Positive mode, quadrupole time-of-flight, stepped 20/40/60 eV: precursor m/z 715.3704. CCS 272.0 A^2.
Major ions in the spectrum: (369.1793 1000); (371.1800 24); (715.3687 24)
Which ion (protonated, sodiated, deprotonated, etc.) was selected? [2M+Na]+. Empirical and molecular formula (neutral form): C19H26N2O4. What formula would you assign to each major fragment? 369.1793 C19H26N2NaO4+. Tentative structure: CC(C)N(CC(=O)N1CCCCCC1)C(=O)c1ccc(C(=O)O)cc1.
